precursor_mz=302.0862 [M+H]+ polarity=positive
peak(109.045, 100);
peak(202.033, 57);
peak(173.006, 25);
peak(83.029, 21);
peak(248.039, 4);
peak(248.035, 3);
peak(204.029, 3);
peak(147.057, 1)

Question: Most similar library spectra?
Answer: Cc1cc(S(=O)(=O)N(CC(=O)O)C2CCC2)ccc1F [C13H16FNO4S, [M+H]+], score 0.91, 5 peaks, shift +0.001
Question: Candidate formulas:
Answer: C13H16FNO4S (+1.7 ppm), C8H11F4N5O3 (-2.9 ppm), C13H19NO3S2 (-5.7 ppm); 43 CHNOPSFCl formulas within 10 ppm
Question: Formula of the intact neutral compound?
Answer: C13H16FNO4S
Question: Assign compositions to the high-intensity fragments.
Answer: 248.039 C9H11FNO4S+; 202.033 C8H9FNO2S+; 173.006 C7H6FO2S+; 109.045 C7H6F+
Question: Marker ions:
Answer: 109.045 = fluorobenzyl
Question: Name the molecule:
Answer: 2-[N-(cyclopropylmethyl)-5-fluoro-2-methylbenzenesulfonamido]acetic acid
Question: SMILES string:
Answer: Cc1ccc(F)cc1S(=O)(=O)N(CC(=O)O)CC1CC1
Question: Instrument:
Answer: Bruker timsTOF Pro 2
Question: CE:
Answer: stepped 20/40/60 eV
Question: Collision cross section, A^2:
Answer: 163.1
